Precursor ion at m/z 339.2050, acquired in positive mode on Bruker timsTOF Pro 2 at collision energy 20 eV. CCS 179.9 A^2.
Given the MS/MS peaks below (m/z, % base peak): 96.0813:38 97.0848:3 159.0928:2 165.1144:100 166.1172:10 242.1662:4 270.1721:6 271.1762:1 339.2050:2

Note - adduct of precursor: [M+H]+. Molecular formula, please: C17H22N8. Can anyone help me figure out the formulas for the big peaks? 270.1721 C15H20N5+; 165.1144 C8H13N4+; 96.0813 C6H10N+. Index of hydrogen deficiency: 11. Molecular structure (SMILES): Cc1cccc(C)c1-n1nnnc1CN1CCCC1Cn1cncn1.
